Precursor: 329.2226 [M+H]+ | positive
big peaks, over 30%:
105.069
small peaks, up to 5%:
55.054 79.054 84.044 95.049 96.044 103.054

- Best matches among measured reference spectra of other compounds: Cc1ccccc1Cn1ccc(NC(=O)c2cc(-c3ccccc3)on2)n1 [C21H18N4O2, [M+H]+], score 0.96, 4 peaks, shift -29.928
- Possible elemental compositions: C11H30FN6O2P (+0.4 ppm), C20H28N2O2 (+0.7 ppm), C10H29FN8OS (-4.8 ppm), C19H33ClO2 (-4.8 ppm); 13 CHNOPSFCl formulas within 5 ppm
- Which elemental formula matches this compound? C20H28N2O2
- Identify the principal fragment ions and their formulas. 105.069 C8H9+; 84.044 C4H6NO+; 79.054 C6H7+
- Groups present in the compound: amide, lactam, benzene ring
- Structure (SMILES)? Cc1ccc(CN2CC(C(=O)NC3CCCCCC3)CC2=O)cc1
- Instrument: Orbitrap ID-X
- Energy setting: 60% (normalized)
